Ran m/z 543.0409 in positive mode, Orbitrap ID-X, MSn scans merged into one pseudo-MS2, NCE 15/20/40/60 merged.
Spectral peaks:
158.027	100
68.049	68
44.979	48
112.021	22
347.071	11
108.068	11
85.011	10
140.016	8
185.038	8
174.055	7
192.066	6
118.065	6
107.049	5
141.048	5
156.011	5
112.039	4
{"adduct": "[M+H]+", "formula": "C18H18N6O8S3", "fragments": "158.027 C6H8NO2S+; 140.016 C6H6NOS+; 112.021 C5H6NS+; 85.011 C4H5S+; 44.979 CHS+", "class": "Organoheterocyclic compounds > Lactams > Beta lactams", "smiles": "O=C(O)C1=C(CSc2nnnn2CS(=O)(=O)O)CSC2C(NC(=O)C(O)c3ccccc3)C(=O)N12", "name": "Cefonicid"}
